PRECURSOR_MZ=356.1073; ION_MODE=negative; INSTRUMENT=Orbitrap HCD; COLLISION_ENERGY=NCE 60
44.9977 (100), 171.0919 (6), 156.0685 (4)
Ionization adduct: [M+HCOO]-. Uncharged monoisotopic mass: 311.1092. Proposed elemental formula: C17H17N3OS. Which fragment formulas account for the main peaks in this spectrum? 171.0919 C11H11N2-. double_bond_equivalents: 11. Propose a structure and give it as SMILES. Cn1nccc1-c1ccc(CCNC(=O)c2ccsc2)cc1.
